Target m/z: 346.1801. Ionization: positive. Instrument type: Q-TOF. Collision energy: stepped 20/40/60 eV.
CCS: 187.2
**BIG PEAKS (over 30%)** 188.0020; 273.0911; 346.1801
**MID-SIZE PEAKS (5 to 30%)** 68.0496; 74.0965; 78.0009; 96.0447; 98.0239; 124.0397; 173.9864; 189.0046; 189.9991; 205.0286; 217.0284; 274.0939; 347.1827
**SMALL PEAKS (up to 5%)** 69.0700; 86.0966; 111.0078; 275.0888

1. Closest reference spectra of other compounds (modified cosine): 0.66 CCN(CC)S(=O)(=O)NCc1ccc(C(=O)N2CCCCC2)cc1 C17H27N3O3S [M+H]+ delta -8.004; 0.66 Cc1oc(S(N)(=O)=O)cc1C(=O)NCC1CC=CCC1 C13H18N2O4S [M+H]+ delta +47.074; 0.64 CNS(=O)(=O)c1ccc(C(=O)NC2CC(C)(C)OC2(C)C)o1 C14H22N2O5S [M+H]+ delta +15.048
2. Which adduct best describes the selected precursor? [M+H]+
3. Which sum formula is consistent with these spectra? C15H27N3O4S
4. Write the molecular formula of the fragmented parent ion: C15H28N3O4S+
5. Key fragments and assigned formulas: 273.0911 C11H17N2O4S+; 188.0020 C6H6NO4S+; 173.9864 C5H4NO4S+; 124.0397 C6H6NO2+; 74.0965 C4H12N+
6. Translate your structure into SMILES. CCN(CC)C(CNC(=O)c1ccc(S(=O)(=O)NC)o1)C(C)C
